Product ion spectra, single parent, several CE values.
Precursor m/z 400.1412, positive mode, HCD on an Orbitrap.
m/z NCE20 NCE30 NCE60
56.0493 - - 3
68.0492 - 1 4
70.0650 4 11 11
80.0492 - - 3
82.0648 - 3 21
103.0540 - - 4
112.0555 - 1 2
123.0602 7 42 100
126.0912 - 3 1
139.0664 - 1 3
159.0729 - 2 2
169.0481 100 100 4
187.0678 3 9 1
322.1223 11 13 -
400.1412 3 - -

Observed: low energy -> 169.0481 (C9H10FS+) base peak; high energy -> 123.0602 (C8H8F+) base peak.
PRECURSOR_TYPE: [M+H]+
Anyone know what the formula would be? C17H20F3N5OS
Give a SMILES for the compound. CSCc1cc(F)ccc1CNC(=O)c1nnn(C2CCNC2)c1C(F)F
